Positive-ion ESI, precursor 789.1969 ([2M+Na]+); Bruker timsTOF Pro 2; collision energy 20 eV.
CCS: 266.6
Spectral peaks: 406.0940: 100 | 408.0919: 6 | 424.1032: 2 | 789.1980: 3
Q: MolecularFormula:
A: C20H18ClN3O3
